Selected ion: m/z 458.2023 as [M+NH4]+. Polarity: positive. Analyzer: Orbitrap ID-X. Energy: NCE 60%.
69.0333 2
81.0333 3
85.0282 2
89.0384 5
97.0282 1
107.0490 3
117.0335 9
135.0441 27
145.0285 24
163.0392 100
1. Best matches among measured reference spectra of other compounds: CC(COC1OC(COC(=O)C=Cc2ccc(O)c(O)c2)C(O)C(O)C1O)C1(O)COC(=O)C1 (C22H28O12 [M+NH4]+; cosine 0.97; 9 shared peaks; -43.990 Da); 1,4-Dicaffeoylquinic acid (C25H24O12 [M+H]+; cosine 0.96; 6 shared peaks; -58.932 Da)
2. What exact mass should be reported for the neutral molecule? 440.1682
3. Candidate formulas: C21H28O10 (+0.5 ppm), C10H24F4N10O3S (-1.1 ppm), C17H28Cl2F2N6O (+3.4 ppm); 110 CHNOPSFCl formulas within 5 ppm
4. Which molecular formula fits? C21H28O10
5. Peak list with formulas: 163.0392 C9H7O3+; 145.0285 C9H5O2+; 135.0441 C8H7O2+; 117.0335 C8H5O+; 89.0384 C7H5+
